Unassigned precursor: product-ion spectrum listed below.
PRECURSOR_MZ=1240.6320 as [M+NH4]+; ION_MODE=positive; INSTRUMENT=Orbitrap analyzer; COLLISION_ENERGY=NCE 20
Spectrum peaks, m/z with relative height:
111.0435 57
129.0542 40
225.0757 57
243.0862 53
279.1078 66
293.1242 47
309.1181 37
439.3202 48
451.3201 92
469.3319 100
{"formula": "C58H94O27", "groups": "ester, alcohol, glycoside", "smiles": "CC1OC(OC2C(O)COC(OC3C(C)OC(OC4C(OC(=O)C56CCC(C)(C)CC5C5=CCC7C8(C)CC(O)C(OC9OC(CO)C(O)C(O)C9O)C(C)(CO)C8C(O)CC7(C)C5(C)CC6)OCC(O)C4O)C(O)C3O)C2O)C(O)C(O)C1O", "name": "Mi-saponin A", "main_family": "Sapotaceae"}
